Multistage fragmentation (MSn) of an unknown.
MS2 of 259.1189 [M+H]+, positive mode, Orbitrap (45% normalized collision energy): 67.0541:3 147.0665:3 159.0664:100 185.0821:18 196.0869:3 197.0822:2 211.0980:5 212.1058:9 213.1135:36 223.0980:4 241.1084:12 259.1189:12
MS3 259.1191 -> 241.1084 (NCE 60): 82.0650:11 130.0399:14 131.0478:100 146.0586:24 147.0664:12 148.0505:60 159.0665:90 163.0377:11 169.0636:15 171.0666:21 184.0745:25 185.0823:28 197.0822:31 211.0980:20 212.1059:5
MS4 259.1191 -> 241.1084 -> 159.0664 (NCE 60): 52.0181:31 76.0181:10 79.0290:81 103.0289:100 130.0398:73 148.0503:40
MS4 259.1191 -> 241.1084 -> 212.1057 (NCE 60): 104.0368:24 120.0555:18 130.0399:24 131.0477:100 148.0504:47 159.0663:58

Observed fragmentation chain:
C13H15N4O2+ -(H2O)-> C13H13N4O+ -(C5H6O)-> C8H7N4+
C13H15N4O2+ -(H2O)-> C13H13N4O+ -(CHO)-> C12H12N4+
{"formula": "C13H14N4O2", "smiles": "O=C(O)C1CCN(c2ccc3nccnc3n2)CC1"}
